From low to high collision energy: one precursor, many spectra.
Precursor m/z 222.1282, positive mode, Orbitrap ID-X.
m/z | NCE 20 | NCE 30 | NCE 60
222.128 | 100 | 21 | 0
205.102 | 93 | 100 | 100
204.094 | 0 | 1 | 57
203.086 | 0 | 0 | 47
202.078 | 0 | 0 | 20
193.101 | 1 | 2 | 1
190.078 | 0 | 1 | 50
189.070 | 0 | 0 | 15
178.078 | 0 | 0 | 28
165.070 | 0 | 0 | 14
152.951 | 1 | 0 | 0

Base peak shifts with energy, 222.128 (C16H16N+) first, then 205.102 (C16H13+) at the top of the ramp.
Question: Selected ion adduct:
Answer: [M+H]+
Question: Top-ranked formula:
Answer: C16H15N
Question: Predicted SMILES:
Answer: CC12NC(Cc3ccccc31)c1ccccc12
